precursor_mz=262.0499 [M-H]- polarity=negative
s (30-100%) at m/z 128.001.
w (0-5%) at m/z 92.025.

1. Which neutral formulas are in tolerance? C6H15FNO7P (+0.6 ppm), C11H10ClN5O (-0.8 ppm), C8H10F5NO3 (-3.5 ppm), C7H11FN5O3P (-4.5 ppm); 16 CHNOPSFCl formulas within 5 ppm
2. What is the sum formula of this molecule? C11H10ClN5O
3. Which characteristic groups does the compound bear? urea; pyridine; aryl chloride
4. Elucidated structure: Cc1ccc(NC(=O)Nc2cncc(Cl)n2)cn1
5. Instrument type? Orbitrap ID-X
6. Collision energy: NCE 15
